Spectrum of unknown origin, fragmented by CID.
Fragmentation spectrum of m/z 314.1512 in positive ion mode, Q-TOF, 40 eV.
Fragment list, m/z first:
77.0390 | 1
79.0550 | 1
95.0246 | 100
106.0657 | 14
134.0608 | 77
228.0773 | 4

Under [M+H]+, neutral M equals 314.1512 - 1.0073 = 313.1439 Da.
Got 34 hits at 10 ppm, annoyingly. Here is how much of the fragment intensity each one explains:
C15H24NO4P -1.2 ppm, 100%
C16H24ClNO3 -1.7 ppm, 100%
C10H19N9OS +1.9 ppm, 100%
C17H19N3O3 +4.1 ppm, 100%
C12H20ClN7O +6.8 ppm, 100%
Coverage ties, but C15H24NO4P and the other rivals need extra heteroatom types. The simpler C17H19N3O3 is right (+4.1 ppm; RDBE 10).
Consistent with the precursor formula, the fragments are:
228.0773 C12H10N3O2+, loss of C5H10O
134.0608 C8H8NO+, loss of C9H12N2O2
106.0657 C7H8N+, loss of C10H12N2O3
95.0246 C4H3N2O+, loss of C13H17NO2
Pieces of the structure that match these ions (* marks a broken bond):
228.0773 *C(=O)c1ccc(NC(=O)c2ccnn2*)cc1C
106.0657 *Nc1ccc(*)c(C)c1
95.0246 *C(=O)c1ccnn1*
Candidate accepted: Cc1cc(NC(=O)c2ccnn2C2CCCC2)ccc1C(=O)O, C17H19N3O3.
